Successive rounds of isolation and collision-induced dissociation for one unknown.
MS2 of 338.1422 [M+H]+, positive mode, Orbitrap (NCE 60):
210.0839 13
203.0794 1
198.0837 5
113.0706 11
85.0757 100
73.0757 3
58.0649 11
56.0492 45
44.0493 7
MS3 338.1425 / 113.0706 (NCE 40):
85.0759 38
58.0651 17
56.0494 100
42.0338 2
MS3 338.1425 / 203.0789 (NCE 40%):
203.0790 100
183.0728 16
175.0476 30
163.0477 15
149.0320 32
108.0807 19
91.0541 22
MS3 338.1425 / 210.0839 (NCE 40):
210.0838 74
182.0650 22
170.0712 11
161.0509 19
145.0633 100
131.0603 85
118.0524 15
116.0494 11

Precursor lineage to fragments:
C15H18F2N5O2+, minus C10H9F2N3O gives C5H9N2O+
C15H18F2N5O2+, minus C5H8N2O2 gives C10H10F2N3+
- Assigned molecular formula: C15H17F2N5O2
- Structure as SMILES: O=C1CN(CC(=O)Nc2nn(CC(F)F)c3ccccc23)CCN1
